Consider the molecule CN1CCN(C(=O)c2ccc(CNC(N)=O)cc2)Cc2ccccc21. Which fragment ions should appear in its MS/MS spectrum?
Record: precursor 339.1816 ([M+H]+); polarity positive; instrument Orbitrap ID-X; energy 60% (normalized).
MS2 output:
m/z|Rel. Int.|label
89.038|18|C7H5+
104.049|10|C7H6N+
105.070|7|C8H9+
106.065|7|C7H8N+
107.049|6|C7H7O+
130.065|6|C9H8N+
131.073|29|C9H9N+
132.044|70|C8H6NO+
132.081|5|C9H10N+
134.060|9|C8H8NO+
146.096|18|C10H12N+
160.039|100|C9H6NO2+
160.076|20|C10H10NO+
177.066|21|C9H9N2O2+
177.102|4|C10H13N2O+
203.082|29|C11H11N2O2+
